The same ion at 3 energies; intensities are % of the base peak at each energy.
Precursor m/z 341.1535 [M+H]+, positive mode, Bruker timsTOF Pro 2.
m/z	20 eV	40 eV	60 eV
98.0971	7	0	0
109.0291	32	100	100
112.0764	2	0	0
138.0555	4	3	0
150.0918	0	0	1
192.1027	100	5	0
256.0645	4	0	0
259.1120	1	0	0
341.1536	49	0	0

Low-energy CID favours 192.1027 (C11H14NO2+), whereas high-energy CID favours 109.0291 (C6H5O2+).
Assign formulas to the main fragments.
192.1027 C11H14NO2+; 109.0291 C6H5O2+
Predicted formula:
C16H24N2O4S
Structure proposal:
Cc1ccc(C(=O)N2CCC(S(=O)(=O)N3CCCCC3)CC2)o1
Compound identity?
1-(5-methylfuran-2-carbonyl)-4-(piperidine-1-sulfonyl)piperidine
